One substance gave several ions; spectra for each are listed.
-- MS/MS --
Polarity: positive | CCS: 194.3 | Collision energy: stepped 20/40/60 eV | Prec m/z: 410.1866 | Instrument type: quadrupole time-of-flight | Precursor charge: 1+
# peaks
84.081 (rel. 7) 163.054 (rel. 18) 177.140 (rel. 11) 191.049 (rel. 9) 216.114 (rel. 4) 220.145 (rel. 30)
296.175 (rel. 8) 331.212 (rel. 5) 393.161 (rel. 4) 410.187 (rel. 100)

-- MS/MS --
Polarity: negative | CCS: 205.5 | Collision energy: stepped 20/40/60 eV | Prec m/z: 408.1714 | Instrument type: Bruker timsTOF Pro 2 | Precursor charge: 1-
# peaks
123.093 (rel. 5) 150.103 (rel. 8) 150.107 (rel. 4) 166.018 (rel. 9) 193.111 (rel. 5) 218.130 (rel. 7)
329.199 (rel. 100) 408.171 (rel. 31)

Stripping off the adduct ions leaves 409.1793 from 410.1866 as [M+H]+; 409.1787 from 408.1714 as [M-H]-.
{"formula": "C18H27N5O4S", "fragments": "from the [M+H]+ precursor, 393.161 C18H25N4O4S+, 331.212 C18H27N4O2+, 220.145 C12H18N3O+, 177.140 C11H17N2+, 84.081 C5H10N+", "smiles": "NC(=O)c1ccc(N2CCCCC2)c(NC(=O)C2CCN(S(N)(=O)=O)CC2)c1", "name": "N-[5-carbamoyl-2-(piperidin-1-yl)phenyl]-1-sulfamoylpiperidine-4-carboxamide"}
